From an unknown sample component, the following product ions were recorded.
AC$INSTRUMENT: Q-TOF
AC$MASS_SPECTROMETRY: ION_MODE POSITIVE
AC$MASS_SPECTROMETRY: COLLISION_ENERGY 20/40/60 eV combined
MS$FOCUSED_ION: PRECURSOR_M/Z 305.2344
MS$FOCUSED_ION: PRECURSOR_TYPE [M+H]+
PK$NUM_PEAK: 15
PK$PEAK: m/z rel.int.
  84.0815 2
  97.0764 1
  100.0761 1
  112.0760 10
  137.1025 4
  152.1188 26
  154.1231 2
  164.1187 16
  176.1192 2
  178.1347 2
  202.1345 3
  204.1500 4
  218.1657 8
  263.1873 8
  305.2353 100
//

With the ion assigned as [M+H]+, the free molecule has mass 305.2344 - 1.0073 = 304.2271.
How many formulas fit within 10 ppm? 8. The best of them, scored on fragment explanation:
C17H28N4O +2.7 ppm, 96%
C15H33N2O2P -2.8 ppm, 96%
C16H33ClN2O -3.3 ppm, 51%
C10H25FN10 +7.7 ppm, 74%
Equal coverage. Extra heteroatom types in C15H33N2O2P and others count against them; C17H28N4O stands (+2.7 ppm, RDBE 6).
Fragment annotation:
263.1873 C14H23N4O+, loss of C3H6
218.1657 C13H20N3+, loss of morpholine (C4H9NO)
204.1500 C12H18N3+, loss of C5H11NO
164.1187 C9H14N3+, loss of C8H15NO
152.1188 C8H14N3+, loss of C9H15NO
112.0760 C6H10NO+, loss of C11H19N3
Annotation: C(C)c1nc(CC)cc(N2CC(C)C(N3CCOCC3)C2)n1, C17H28N4O
